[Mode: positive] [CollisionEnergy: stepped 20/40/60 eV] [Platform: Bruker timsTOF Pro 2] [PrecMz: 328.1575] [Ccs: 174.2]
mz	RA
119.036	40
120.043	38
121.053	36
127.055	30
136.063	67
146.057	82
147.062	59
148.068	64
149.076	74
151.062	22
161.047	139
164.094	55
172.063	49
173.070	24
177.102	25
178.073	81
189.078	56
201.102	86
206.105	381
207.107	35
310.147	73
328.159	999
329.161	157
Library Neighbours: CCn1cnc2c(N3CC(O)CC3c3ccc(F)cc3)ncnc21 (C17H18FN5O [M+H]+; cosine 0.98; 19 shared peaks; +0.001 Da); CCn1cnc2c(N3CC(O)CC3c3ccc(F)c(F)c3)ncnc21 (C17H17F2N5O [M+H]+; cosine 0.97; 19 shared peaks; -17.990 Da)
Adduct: [M+H]+
Neutral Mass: 327.1495
Formula: C17H18FN5O
Precursor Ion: C17H19FN5O+
Fragments: 310.147 C17H17FN5+; 206.105 C9H12N5O+; 189.078 C9H9N4O+; 178.073 C7H8N5O+; 161.047 C7H5N4O+; 149.076 C10H10F+; 148.068 C10H9F+; 147.062 C10H8F+
Smiles: CCn1cnc2c(N3CC(O)CC3c3cccc(F)c3)ncnc21
